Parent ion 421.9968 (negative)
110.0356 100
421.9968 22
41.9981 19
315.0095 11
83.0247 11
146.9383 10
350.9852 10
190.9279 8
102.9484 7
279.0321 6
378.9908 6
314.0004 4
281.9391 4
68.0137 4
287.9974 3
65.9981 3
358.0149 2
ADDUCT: [M-H]-
FORMULA: C17H12Cl3N5O2
CLASS: Benzophenones
NAME: Carboxyamidotriazole
SMILES: NC(=O)c1nnn(Cc2cc(Cl)c(C(=O)c3ccc(Cl)cc3)c(Cl)c2)c1N
INSTRUMENT: Orbitrap ID-X
COLLISION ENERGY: NCE 15/20/30/60 merged
